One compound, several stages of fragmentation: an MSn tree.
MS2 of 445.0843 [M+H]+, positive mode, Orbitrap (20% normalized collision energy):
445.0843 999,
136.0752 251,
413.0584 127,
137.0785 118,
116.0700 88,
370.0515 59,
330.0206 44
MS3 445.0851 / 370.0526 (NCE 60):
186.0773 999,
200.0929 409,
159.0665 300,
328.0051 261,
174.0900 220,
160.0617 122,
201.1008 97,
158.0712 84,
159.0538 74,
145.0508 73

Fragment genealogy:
C15H22IN6O2+, minus C2H5NO2 gives C13H17IN5+
Q: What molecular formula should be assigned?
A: C15H21IN6O2
Q: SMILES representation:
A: COC(=O)NC(C)CNc1nccc(-c2cn(C(C)C)nc2I)n1
